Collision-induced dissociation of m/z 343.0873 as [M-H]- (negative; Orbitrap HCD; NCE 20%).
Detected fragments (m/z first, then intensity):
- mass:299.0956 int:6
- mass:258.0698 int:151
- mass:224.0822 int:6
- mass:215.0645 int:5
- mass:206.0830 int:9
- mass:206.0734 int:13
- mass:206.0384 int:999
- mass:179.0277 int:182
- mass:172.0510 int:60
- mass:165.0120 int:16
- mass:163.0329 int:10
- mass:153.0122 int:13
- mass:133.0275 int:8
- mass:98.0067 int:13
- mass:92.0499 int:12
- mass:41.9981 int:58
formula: C16H16N4O3S
smiles: Cc1csc(CNC(=O)C2CC(C(=O)O)=NN2c2ccccc2)n1
name: 5-{[(4-methyl-1,3-thiazol-2-yl)methyl]carbamoyl}-1-phenyl-4,5-dihydro-1H-pyrazole-3-carboxylic acid
